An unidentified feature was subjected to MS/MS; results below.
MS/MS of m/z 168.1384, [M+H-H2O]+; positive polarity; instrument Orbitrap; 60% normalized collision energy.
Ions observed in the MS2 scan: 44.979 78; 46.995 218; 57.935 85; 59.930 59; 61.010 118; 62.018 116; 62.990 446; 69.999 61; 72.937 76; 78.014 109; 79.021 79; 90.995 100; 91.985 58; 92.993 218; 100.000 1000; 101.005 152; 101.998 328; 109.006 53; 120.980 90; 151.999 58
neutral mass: 185.1416
formula: C10H19NO2
smiles: CC(C)CN1CCCC(C(=O)O)C1
